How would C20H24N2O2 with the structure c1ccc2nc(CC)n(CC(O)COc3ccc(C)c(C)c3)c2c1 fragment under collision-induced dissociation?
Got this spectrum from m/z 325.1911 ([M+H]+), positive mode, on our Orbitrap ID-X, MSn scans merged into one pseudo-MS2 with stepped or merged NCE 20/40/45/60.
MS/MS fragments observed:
65.0385 25
92.0493 22
119.0602 6
131.0602 13
132.0680 27
145.0759 58
146.0837 24
147.0915 54
157.0759 16
159.0915 42
160.0994 21
175.0865 26
190.1085 8
216.1244 19
325.1906 100
